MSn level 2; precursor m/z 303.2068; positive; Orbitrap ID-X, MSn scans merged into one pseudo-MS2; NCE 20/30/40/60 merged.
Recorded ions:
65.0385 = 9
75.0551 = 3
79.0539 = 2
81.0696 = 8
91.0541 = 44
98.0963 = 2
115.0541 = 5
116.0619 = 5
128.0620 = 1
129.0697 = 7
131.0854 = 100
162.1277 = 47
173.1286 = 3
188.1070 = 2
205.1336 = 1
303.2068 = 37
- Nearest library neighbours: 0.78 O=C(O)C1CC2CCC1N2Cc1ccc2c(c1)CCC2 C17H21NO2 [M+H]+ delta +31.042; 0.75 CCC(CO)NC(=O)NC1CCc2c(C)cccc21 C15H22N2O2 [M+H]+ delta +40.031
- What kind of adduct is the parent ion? [M+H]+
- Formulas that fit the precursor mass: C18H26N2O2 (+0.3 ppm), C8H24F2N8O2 (+1.6 ppm), C11H26N8S (-2.0 ppm), C13H27ClN6 (+3.1 ppm), C15H27FN2O3 (-3.5 ppm); 6 CHNOPSFCl formulas within 5 ppm
- Elemental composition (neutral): C18H26N2O2
- What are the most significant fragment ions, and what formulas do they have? 162.1277 C11H16N+; 131.0854 C10H11+; 91.0541 C7H7+; 81.0696 C6H9+; 65.0385 C5H5+
- Substructure-indicative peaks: 91.0541 = benzyl/tropylium
- 2D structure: N(C(=O)N(C)C1CCc2ccccc2C1)C1CCC(O)CC1
